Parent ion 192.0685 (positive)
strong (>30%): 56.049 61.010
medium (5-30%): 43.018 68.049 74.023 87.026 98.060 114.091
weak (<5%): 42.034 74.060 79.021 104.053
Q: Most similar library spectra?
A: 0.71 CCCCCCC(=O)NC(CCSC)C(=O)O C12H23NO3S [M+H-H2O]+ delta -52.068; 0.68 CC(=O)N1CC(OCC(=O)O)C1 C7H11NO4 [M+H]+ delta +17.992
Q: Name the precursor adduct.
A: [M+H]+
Q: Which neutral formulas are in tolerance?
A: C7H13NO3S (-2.0 ppm), C8H6FN5 (+2.6 ppm), C5H7F2N5O (-3.4 ppm)
Q: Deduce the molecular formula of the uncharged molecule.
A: C7H13NO3S
Q: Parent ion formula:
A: C7H14NO3S+
Q: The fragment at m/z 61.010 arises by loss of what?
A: C5H9NO3
Q: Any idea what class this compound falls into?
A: Amino acids, peptides, and analogues
Q: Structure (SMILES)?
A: O=C(O)C(CCSC)NC(C)=O
Q: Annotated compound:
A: N-Acetyl-L-methionine
Q: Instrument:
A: Orbitrap ID-X
Q: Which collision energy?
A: 60% (normalized)
